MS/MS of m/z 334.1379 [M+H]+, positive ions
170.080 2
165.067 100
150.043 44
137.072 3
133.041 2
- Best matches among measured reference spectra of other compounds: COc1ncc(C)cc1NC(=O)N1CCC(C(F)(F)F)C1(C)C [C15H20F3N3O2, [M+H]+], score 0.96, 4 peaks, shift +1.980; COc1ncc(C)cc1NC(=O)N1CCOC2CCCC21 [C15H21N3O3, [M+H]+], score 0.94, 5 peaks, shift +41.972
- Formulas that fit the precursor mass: C11H19F4N3O4 (-1.6 ppm), C14H18F3N3O3 (+1.8 ppm), C20H19N3S (+2.0 ppm), C12H15N9O3 (+2.5 ppm); 53 CHNOPSFCl formulas within 10 ppm
- Based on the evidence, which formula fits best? C14H18F3N3O3
- SMILES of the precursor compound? COc1ncc(C)cc1NC(=O)N1CCC(O)(C(F)(F)F)CC1
- Instrument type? Bruker timsTOF Pro 2
- Which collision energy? 40 eV
- Collision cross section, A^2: 178.7
